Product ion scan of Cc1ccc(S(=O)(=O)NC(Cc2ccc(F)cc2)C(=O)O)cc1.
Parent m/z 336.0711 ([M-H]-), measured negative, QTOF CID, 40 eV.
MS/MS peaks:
Mass:
155.0172,91.0554,170.0281,63.9625,107.0510,106.0666,121.0460
relative abundance:
999,371,296,112,83,64,33
